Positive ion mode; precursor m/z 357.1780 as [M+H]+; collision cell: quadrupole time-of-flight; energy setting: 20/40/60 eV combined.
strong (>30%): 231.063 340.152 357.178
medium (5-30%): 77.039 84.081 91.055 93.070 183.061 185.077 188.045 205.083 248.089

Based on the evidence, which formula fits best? C21H22F2N2O. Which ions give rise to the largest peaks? 340.152 C21H20F2NO+, 248.089 C14H12F2NO+, 231.063 C14H9F2O+. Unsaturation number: 11. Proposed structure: Cc1cc(F)ccc1-c1ccc(C(=O)NC2CC3CCC(C2)N3)cc1F.
